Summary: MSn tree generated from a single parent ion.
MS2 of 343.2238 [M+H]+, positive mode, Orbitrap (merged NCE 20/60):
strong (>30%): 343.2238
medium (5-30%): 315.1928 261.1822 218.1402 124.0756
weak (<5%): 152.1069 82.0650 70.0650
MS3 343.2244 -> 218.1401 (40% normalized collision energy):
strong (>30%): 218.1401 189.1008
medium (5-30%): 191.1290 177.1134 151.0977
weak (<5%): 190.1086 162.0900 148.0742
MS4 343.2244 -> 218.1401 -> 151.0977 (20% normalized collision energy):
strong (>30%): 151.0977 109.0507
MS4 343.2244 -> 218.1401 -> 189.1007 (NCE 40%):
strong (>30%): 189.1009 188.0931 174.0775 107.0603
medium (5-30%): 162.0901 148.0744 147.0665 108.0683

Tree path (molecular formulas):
C18H27N6O+ -(C7H11NO)-> C11H16N5+ -(C2H5)-> C9H11N5+
1. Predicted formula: C18H26N6O
2. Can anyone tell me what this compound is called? 1-CYCLOBUTANECARBONYL-4-{3-METHYL-5-PROPYL-[1,2,4]TRIAZOLO[4,3-A]PYRIMIDIN-7-YL}PIPERAZINE
3. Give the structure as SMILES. C(CC)c1cc(N2CCN(C(=O)C3CCC3)CC2)nc2nnc(C)n12
